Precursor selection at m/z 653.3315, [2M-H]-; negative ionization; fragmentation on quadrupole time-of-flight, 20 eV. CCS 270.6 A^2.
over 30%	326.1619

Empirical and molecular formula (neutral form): C17H21N5O2. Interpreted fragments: 326.1619 C17H20N5O2-. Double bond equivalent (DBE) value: 10.
